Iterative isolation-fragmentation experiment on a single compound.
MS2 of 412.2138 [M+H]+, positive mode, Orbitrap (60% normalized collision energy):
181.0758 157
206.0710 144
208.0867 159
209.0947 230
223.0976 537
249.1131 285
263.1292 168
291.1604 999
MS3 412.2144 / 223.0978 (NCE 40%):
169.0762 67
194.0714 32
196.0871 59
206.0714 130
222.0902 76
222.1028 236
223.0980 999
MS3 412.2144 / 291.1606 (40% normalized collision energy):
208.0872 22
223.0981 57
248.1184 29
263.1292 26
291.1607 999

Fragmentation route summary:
C25H26N5O+, minus C12H15NO gives C13H11N4+
C25H26N5O+, minus C7H7NO gives C18H19N4+
FORMULA: C25H25N5O
SMILES: O=C(Cn1cc(-c2ccccc2)c2ncnc(N3CCCCC3)c21)Nc1ccccc1
NAME: N-PHENYL-2-[7-PHENYL-4-(PIPERIDIN-1-YL)-5H-PYRROLO[3,2-D]PYRIMIDIN-5-YL]ACETAMIDE
